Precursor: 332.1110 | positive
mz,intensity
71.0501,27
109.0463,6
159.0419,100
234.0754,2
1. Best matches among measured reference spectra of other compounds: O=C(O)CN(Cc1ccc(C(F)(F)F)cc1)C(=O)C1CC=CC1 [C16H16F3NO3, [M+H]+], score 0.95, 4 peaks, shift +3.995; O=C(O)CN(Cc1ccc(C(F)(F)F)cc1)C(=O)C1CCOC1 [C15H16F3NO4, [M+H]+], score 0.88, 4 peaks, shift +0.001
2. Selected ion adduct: [M+H]+
3. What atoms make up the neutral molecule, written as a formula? C15H16F3NO4
4. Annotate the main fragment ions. 159.0419 C8H6F3+, 71.0501 C4H7O+
5. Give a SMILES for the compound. O=C(O)CN(Cc1ccc(C(F)(F)F)cc1)C(=O)C1CCCO1
6. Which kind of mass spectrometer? Bruker timsTOF Pro 2
7. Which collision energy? 40 eV
8. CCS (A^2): 172.5
